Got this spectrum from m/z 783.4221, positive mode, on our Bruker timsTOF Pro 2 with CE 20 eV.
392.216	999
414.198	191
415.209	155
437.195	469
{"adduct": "[2M+H]+", "neutral_mass": "391.2071", "formula": "C21H27F2N3O2"}
